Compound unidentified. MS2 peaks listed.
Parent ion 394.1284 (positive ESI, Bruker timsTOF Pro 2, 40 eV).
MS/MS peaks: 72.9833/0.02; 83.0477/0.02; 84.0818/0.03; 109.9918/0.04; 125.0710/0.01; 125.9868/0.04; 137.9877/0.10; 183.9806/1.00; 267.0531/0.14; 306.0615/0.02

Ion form [M+H]+; neutral M computed as 394.1284 - 1.0073 = 393.1211.
139 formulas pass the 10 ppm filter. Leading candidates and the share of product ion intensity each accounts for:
C13H21FN5O6P -0.6 ppm, 100%
C13H29FNO5PS2 +0.6 ppm, 99%
C17H20ClN5O4 +1.9 ppm, 99%
C16H20N5O5P +2.3 ppm, 99%
C15H22ClF2N5OS +2.4 ppm, 99%
Fragment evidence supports C17H20ClN5O4 and C13H21FN5O6P equally; accepted formula C17H20ClN5O4 at +1.9 ppm with RDBE 10.
Taking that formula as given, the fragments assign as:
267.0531 C12H12ClN2O3+, loss of C5H9N3O
183.9806 C7H3ClNO3+, loss of C10H18N4O
109.9918 C6H3Cl+, loss of C11H18N5O4
Parts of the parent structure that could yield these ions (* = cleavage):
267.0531 *C1CCCCN1C(=O)c1cc(Cl)cc([N+](=O)[O-])c1
183.9806 *C(=O)c1cc(Cl)cc([N+](=O)[O-])c1
109.9918 *c1cc(*)cc(Cl)c1
Everything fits c1c(Cl)cc([N+](=O)[O-])cc1C(=O)N1CCCCC1c1nnc(CN(C)C)o1, a C17H20ClN5O4 molecule.
